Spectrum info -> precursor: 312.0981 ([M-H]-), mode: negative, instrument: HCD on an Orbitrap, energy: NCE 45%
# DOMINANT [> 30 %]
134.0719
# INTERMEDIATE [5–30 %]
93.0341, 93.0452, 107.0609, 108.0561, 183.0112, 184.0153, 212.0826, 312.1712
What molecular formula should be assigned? C16H15N3O4. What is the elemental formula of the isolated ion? C16H14N3O4-. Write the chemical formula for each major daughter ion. 134.0719 C7H8N3-, 93.0452 C5H5N2-, 93.0341 C6H5O-. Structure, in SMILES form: Cc1cc(C(=O)N2CCOc3ccccc3C2C(=O)O)ncn1.
